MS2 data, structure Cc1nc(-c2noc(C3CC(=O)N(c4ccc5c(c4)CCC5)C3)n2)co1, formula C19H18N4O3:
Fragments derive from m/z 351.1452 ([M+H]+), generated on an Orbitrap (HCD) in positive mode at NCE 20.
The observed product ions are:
[109.0395:5] "C5H5N2O+"
[124.0505:44] "C5H6N3O+"
[146.0964:84] "C10H12N+"
[152.0454:8] "C6H6N3O2+"
[158.0600:18] "C10H8NO+"
[178.0613:8] "C8H8N3O2+"
[198.0913:13] "C13H12NO+"
[200.1070:95] "C13H14NO+"
[206.0559:6] "C9H8N3O3+"
[226.0864:67]
[228.1022:34]
[351.1449:100] "C19H19N4O3+"
